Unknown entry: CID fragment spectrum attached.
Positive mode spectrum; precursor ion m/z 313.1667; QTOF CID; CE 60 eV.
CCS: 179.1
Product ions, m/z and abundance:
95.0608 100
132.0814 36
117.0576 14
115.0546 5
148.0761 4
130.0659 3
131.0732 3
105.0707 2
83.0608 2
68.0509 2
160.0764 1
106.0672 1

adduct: [M+H]+
neutral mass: 312.1586
precursor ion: C17H21N4O2+
fragments: 148.0761 C9H10NO+; 132.0814 C9H10N+; 130.0659 C9H8N+; 117.0576 C8H7N+; 115.0546 C9H7+; 95.0608 C5H7N2+
formula: C17H20N4O2
rdbe: 10
groups: amide; lactam; benzene ring; pyrazole
smiles: Cn1cc(CNC(=O)CCN2C(=O)CCc3ccccc32)cn1
